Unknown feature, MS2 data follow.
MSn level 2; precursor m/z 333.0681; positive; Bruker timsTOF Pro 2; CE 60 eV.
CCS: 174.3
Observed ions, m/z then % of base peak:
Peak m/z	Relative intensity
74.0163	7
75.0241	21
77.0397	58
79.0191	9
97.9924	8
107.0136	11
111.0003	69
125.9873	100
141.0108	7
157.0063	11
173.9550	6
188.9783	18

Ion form [M+H]+; neutral M computed as 333.0681 - 1.0073 = 332.0608.
Taking C13H17ClN2O4S from the 104 candidates at 10 ppm (+3.2 ppm error, RDBE 6).
Assigned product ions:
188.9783 C7H6ClO2S+, loss of C6H12N2O2
157.0063 C5H5N2O2S+, loss of C8H13ClO2
111.0003 C6H4Cl+, loss of C7H14N2O4S
79.0191 C5H3O+, loss of C8H15ClN2O3S
77.0397 C6H5+, loss of C7H13ClN2O4S; phenyl
75.0241 C6H3+, loss of C7H15ClN2O4S
74.0163 C6H2+, loss of C7H16ClN2O4S
Assigned: 3-chloro-N-(4,4-dimethyl-2-oxopyrrolidin-3-yl)-4-methoxybenzene-1-sulfonamide / C13H17ClN2O4S / COc1ccc(S(=O)(=O)NC2C(=O)NCC2(C)C)cc1Cl
